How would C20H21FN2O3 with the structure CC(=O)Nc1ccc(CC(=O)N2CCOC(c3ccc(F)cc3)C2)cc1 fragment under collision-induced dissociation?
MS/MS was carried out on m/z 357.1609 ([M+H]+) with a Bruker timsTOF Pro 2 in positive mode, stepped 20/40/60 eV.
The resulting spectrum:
# ABUNDANT
106.0657 [C7H8N+] 148.0760 [C9H10NO+] 182.0981 [C10H13FNO+] 357.1616 [C20H22FN2O3+]
# LESS ABUNDANT
164.0876 [C10H11FN+] 220.0977 [C12H14NO3+]
# LOW ABUNDANCE
77.0394 103.0550 109.0452 [C7H6F+] 136.0574 [C8H7FN+] 137.0643 [C8H8FN+] 147.0608 [C10H8F+] 339.1511 [C20H20FN2O2+]
